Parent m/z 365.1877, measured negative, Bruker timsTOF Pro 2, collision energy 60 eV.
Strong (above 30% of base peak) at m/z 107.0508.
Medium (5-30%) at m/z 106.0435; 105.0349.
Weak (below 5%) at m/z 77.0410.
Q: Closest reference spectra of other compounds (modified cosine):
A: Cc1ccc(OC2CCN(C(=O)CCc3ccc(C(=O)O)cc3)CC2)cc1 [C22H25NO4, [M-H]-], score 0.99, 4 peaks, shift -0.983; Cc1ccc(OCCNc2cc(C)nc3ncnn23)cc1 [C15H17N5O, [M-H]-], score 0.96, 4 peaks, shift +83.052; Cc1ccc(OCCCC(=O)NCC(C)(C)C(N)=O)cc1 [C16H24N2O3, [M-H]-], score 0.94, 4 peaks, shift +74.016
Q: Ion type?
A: [M-H]-
Q: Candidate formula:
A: C22H26N2O3
Q: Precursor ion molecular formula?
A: C22H25N2O3-
Q: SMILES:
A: Cc1ccc(OCCCC(=O)Nc2ccc(C(=O)N3CCCC3)cc2)cc1
Q: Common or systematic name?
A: 4-(4-methylphenoxy)-N-[4-(pyrrolidine-1-carbonyl)phenyl]butanamide
